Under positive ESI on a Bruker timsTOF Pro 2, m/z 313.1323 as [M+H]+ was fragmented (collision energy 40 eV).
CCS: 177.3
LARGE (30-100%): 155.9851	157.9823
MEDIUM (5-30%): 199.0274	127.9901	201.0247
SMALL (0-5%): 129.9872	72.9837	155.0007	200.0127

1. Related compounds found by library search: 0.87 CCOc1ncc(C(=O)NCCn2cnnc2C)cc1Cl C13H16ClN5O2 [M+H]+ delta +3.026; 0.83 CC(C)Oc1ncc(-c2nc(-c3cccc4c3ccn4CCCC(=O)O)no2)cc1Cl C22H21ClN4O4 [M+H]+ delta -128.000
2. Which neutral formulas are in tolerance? C11H22F2N4S2 (-1.2 ppm), C15H21ClN2O3 (+3.1 ppm), C13H17F5N2O (-3.5 ppm), C14H18F2N4S (+9.6 ppm); 43 CHNOPSFCl formulas within 10 ppm
3. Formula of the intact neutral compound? C15H21ClN2O3
4. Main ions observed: 199.0274 C8H8ClN2O2+; 155.9851 C6H3ClNO2+; 127.9901 C5H3ClNO+
5. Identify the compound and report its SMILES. C1COCC(C)(C)N1C(=O)c1cnc(OC(C)C)c(Cl)c1
